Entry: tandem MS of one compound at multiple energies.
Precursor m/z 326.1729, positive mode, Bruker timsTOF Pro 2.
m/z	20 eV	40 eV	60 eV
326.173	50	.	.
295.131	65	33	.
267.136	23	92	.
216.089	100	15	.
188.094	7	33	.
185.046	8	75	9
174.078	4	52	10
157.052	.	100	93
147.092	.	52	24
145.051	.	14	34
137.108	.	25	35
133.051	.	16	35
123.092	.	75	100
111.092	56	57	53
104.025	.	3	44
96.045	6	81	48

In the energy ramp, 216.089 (C10H10N5O+) starts as the base peak and 123.092 (C7H11N2+) ends as it.
1. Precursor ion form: [M+H]+
2. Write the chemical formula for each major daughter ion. 295.131 C15H15N6O+; 267.136 C14H15N6+; 216.089 C10H10N5O+; 188.094 C9H10N5+; 185.046 C9H5N4O+; 174.078 C8H8N5+; 157.052 C8H5N4+; 147.092 C9H11N2+
3. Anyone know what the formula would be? C16H19N7O
4. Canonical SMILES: Cc1nn(C)c(C)c1C1C(Nc2cnc(C#N)cn2)CC(=O)N1C
